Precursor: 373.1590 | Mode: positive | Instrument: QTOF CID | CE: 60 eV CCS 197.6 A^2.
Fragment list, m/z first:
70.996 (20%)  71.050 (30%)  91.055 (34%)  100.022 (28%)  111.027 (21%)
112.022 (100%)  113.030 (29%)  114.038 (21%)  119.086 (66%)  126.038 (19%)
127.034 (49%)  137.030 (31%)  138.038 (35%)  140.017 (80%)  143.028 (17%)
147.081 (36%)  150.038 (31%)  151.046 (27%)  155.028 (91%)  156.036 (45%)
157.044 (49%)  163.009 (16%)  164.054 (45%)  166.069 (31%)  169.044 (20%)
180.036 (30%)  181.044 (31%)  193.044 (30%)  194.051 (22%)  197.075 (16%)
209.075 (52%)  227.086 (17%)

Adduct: [M+H]+
Formula: C20H24N2O3S
Fragments: 209.075 C10H13N2OS+, 164.054 C9H10NS+, 157.044 C6H9N2OS+, 155.028 C6H7N2OS+, 140.017 C6H6NOS+, 127.034 C5H7N2S+, 119.086 C9H11+, 112.022 C5H6NS+
Diagnostic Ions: 91.055 = benzyl/tropylium
Smiles: Cc1cccc2c1OCCC2NC(=O)c1sc(C2CCCOC2)nc1C
